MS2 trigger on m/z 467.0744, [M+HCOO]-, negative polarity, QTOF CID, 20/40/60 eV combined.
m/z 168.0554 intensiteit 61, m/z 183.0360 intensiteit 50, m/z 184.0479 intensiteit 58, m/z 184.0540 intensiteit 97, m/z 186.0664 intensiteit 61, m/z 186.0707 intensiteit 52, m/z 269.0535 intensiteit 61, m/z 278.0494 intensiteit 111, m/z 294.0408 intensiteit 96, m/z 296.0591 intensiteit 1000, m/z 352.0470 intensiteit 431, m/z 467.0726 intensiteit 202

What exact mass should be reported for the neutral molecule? 422.0757
Formula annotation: C19H14ClF3N4O2
Substructures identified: amide; lactam; benzene ring; imidazole; trifluoromethyl; aryl chloride
Structure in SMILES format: O=C1CN(C(=O)c2ccc3ncn(-c4ccc(Cl)cc4)c3c2)CN1CC(F)(F)F
